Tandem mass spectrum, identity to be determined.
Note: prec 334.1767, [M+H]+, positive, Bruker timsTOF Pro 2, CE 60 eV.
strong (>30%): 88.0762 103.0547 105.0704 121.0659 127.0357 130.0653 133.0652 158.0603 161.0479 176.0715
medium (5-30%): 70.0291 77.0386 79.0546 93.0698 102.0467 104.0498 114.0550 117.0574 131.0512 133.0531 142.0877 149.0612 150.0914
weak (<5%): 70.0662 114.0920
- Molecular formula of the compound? C17H23N3O4
- Exam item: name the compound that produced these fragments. 7-hydroxy-N-[3-(morpholin-4-yl)-3-oxopropyl]-1,2,3,4-tetrahydroisoquinoline-2-carboxamide
- Structure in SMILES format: O=C(CCNC(=O)N1CCc2ccc(O)cc2C1)N1CCOCC1
